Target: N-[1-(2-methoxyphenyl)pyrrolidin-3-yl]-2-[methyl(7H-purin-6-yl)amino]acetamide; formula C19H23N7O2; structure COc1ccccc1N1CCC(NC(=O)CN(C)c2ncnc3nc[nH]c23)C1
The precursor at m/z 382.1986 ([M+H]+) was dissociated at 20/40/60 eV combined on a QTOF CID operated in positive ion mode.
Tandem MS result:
(119.036, 36)
(121.052, 34)
(133.052, 21)
(135.067, 52)
(162.079, 999)
(190.074, 651)
(193.135, 22)
(382.199, 275)
